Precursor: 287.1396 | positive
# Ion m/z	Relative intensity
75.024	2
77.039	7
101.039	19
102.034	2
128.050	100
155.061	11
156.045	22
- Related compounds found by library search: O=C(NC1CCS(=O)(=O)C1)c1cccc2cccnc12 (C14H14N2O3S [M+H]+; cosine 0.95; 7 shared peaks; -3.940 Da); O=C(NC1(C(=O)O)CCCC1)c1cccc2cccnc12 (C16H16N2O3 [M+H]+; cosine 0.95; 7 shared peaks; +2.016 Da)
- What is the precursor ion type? [M+H]+
- Candidate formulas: C16H18N2O3 (+2.0 ppm), C10H19N6O2P (+5.6 ppm), C11H18F4N2O2 (+6.6 ppm); 31 CHNOPSFCl formulas within 10 ppm
- MolecularFormula: C16H18N2O3
- What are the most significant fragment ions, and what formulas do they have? 156.045 C10H6NO+, 155.061 C10H7N2+, 128.050 C9H6N+
- What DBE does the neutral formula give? 9
- Structural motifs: amide; alcohol; benzene ring; pyridine
- SMILES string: O=C(NC1(CO)CCOCC1)c1cccc2cccnc12
- Name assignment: N-[4-(hydroxymethyl)oxan-4-yl]quinoline-8-carboxamide
- Which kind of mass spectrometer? Bruker timsTOF Pro 2
- CE: 60 eV
- CCS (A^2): 168.4
